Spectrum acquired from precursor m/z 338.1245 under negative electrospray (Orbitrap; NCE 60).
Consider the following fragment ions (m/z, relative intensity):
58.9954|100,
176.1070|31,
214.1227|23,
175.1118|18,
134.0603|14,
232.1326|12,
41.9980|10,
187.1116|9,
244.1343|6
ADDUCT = [M-H]-
NEUTRAL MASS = 339.1327
PRECURSOR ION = C17H24NO2S2-
FRAGMENTS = 214.1227 C14H16NO-, 176.1070 C11H14NO-, 58.9954 C2H3S-
DIAGNOSTIC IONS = 41.9980 = cyanate
FORMULA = C17H25NO2S2
RDBE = 6
GROUPS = amide, alcohol, thioether, benzene ring
SMILES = CC(C)(C)c1ccc(C(=O)NCC2(O)CSCCSC2)cc1
